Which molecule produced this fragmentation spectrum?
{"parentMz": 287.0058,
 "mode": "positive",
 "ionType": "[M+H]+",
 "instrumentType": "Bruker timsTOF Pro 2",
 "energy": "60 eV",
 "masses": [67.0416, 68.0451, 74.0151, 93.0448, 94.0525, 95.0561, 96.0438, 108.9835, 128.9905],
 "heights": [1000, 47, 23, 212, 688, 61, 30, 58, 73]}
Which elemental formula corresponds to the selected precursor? C11H9ClFN2O2S+
What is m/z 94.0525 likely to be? C5H6N2+
Determine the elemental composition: C11H8ClFN2O2S
DBE: 8
What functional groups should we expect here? aniline nitrogen; sulfonamide; benzene ring; pyridine; aryl fluoride; aryl chloride
Propose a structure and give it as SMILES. O=S(=O)(Nc1ccncc1)c1cccc(Cl)c1F
